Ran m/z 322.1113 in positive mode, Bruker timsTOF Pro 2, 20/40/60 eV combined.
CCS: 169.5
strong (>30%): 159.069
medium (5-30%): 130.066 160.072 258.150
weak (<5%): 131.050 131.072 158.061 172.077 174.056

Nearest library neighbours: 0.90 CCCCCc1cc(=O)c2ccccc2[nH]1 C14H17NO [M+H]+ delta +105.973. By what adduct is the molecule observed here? [M+H]+. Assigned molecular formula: C16H19NO4S. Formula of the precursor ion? C16H20NO4S+. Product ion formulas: 159.069 C10H9NO+, 130.066 C9H8N+. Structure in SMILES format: O=S(=O)(CC1CCCCO1)Nc1cccc2cccc(O)c12.
